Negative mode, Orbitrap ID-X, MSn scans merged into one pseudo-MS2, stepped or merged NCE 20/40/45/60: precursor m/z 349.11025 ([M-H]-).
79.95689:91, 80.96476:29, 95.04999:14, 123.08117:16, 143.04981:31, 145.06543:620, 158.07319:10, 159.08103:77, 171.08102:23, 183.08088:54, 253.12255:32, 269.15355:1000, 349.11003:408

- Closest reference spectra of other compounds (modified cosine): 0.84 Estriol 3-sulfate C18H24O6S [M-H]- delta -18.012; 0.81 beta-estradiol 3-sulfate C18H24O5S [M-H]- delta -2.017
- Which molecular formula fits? C18H22O5S
- Major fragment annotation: 269.15355 C18H21O2-, 253.12255 C17H17O2-, 159.08103 C11H11O-, 145.06543 C10H9O-, 143.04981 C10H7O-, 79.95689 O3S-
- Substructure-indicative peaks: 79.95689 = SO3 radical anion
- Which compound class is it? Steroids and steroid derivatives / Sulfated steroids
- Which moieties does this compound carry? ketone, sulfate ester, benzene ring, steroid-type tetracycle
- Name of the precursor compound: Estrone sulfate
- Translate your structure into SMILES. CC12CCC3c4ccc(OS(=O)(=O)O)cc4CCC3C1CCC2=O
- Best-known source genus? Homo
